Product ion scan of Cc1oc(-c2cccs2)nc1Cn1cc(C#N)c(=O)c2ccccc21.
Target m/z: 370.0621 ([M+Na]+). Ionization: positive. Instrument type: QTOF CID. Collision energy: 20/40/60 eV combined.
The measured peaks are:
<peaks>
370.062  100 <C19H13N3NaO2S+>
178.032  82 <C9H8NOS+>
193.039  58
110.006  58
180.028  6
</peaks>
Collision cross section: 197.0
